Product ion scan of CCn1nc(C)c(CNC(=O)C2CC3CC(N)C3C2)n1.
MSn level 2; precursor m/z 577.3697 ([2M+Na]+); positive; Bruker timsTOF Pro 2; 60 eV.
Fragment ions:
109.0775 44 C6H9N2+
124.0882 8 C6H10N3+
137.0726 6 C7H9N2O+
148.0762 100 C9H10NO+
300.1801 65 C14H23N5NaO+
